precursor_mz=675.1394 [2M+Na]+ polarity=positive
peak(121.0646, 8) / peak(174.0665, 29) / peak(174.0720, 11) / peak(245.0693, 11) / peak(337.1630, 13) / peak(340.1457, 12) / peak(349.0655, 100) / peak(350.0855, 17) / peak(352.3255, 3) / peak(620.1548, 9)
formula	C14H18N2O3S2
fragments	121.0646 C8H9O+
rdbe	7
smiles	CCOc1ccc(S(=O)(=O)NC(C)c2nccs2)c(C)c1
name	4-ethoxy-2-methyl-N-[(1S)-1-(1,3-thiazol-2-yl)ethyl]benzene-1-sulfonamide
instrument	Bruker timsTOF Pro 2
collision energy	20/40/60 eV combined
ccs	259.0
